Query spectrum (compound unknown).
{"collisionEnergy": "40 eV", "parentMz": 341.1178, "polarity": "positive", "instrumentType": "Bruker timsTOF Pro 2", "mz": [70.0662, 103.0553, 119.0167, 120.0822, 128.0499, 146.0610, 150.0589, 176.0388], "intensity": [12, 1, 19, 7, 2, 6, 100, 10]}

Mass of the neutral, [M+H]+ basis: 341.1178 - 1.0073 = 340.1105 Da
Formula: C15H20N2O5S, +3.6 ppm, RDBE 7 (one of 80 candidates at 10 ppm).
Sub-formulas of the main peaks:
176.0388 C6H10NO3S+, loss of C9H11NO2
150.0589 C5H12NO2S+, loss of C10H9NO3
146.0610 C9H8NO+, loss of C6H13NO4S
120.0822 C8H10N+, loss of C7H11NO5S; phenylalanine immonium
119.0167 C4H7O2S+, loss of C11H14N2O3
70.0662 C4H8N+, loss of C11H13NO5S
Observed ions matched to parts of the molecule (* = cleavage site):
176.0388 *C(=O)N(C)C1CCS(=O)(=O)C1
150.0589 *N(C)C1CCS(=O)(=O)C1
120.0822 *NC(*)Cc1ccccc1
119.0167 *C1CCS(=O)(=O)C1
Assigned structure c1(CC(NC(=O)N(C)C2CCS(=O)(=O)C2)C(=O)O)ccccc1; molecular formula C15H20N2O5S.
